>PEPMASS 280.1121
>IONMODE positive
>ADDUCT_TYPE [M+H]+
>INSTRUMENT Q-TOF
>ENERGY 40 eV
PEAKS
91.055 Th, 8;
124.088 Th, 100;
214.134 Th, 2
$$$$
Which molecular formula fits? C13H17N3O2S. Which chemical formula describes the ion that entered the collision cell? C13H18N3O2S+. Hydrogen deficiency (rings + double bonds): 7. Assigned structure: CCc1nnc(CS(=O)(=O)Cc2ccccc2)n1C.
